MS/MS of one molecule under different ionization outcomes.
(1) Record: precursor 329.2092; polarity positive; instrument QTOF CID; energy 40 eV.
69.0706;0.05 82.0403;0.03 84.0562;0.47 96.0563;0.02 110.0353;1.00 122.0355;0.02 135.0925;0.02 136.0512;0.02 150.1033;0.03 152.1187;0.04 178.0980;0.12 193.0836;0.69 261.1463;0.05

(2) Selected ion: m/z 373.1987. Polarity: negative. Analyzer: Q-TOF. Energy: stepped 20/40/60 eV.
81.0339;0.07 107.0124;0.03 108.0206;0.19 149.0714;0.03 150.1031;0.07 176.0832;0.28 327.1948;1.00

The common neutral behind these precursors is 328.2019 from 329.2092 as [M+H]+, 328.2005 from 373.1987 as [M+HCOO]-.
formula	C17H24N6O
fragments	from the [M+H]+ precursor, 193.0836 C7H9N6O+, 178.0980 C9H12N3O+, 110.0353 C4H4N3O+, 84.0562 C3H6N3+, 69.0706 C5H9+
smiles	CC(C1CC1)n1cc(NC(=O)Nc2cnn(C3CCCC3)c2)cn1
